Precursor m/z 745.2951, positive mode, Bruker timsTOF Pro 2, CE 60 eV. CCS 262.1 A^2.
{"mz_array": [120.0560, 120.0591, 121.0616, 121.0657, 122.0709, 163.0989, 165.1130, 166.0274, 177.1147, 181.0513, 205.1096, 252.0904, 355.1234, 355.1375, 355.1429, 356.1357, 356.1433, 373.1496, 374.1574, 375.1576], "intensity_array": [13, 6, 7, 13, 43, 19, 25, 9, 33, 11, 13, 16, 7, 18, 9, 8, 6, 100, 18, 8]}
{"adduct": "[2M+H]+", "formula": "C18H20N4O5", "precursor_ion": "C36H41N8O10+", "groups": "carboxylic acid; amide; methoxy; benzene ring; piperazine; pyrimidine", "smiles": "COc1cc(C(=O)O)ccc1OCC(=O)N1CCN(c2ncccn2)CC1"}
